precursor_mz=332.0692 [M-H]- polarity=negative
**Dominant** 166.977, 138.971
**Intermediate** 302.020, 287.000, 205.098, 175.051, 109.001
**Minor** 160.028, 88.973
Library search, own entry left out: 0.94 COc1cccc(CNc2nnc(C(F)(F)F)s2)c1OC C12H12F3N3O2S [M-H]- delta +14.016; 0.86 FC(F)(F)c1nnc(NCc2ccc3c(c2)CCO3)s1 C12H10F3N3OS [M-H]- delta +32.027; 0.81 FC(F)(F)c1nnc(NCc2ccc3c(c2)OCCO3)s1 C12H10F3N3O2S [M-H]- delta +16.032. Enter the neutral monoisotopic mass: 333.0759. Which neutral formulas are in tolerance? C13H14F3N3O2S (+1.8 ppm), C15H21ClFNS2 (-7.0 ppm), C23H11NO2 (-7.5 ppm); 81 CHNOPSFCl formulas within 10 ppm. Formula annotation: C13H14F3N3O2S. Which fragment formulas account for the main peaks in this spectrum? 302.020 C11H7F3N3O2S-. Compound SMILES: COc1ccc(C(C)Nc2nnc(C(F)(F)F)s2)cc1OC. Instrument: Bruker timsTOF Pro 2. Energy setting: 40 eV. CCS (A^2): 174.8.
